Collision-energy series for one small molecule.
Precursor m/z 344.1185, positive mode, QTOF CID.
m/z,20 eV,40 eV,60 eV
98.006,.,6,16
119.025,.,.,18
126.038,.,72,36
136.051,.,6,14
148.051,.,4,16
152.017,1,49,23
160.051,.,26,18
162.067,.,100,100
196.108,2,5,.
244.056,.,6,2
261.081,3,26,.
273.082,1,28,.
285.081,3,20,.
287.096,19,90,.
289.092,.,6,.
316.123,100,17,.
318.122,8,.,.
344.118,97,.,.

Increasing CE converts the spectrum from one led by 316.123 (C15H18N5OS+) to one led by 162.067 (C8H8N3O+).
Question: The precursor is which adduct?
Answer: [M+H]+
Question: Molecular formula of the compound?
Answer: C16H17N5O2S
Question: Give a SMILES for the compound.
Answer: O=C1CN(c2ccc(NC(=O)c3csc(C4CC4)n3)cn2)CCN1
